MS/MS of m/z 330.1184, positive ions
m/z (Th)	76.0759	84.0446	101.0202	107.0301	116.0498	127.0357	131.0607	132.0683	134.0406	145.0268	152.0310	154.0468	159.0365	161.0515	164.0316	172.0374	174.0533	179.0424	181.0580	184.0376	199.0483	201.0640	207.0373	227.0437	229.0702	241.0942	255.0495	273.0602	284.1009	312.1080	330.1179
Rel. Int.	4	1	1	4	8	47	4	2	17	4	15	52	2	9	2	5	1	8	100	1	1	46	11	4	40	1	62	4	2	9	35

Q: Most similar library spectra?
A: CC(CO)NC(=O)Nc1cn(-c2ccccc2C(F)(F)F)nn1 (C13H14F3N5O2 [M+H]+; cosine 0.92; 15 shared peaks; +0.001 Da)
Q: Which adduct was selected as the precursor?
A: [M+H]+
Q: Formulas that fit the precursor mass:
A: C13H14F3N5O2 (+3.5 ppm), C13H23ClF2NO2P (-3.6 ppm), C13H20N3O5P (-8.9 ppm); 52 CHNOPSFCl formulas within 10 ppm
Q: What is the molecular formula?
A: C13H14F3N5O2
Q: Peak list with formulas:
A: 312.1080 C13H13F3N5O+, 255.0495 C10H6F3N4O+, 229.0702 C9H8F3N4+, 145.0268 C7H4F3+, 127.0357 C7H5F2+, 76.0759 C3H10NO+
Q: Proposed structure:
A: CC(O)CNC(=O)Nc1cn(-c2ccccc2C(F)(F)F)nn1
Q: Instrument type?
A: Bruker timsTOF Pro 2
Q: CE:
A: stepped 20/40/60 eV
Q: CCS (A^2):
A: 169.8
